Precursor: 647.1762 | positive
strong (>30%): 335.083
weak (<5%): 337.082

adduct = [2M+Na]+
formula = C17H16N2O2S
instrument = Bruker timsTOF Pro 2
collision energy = 20 eV
ccs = 247.7
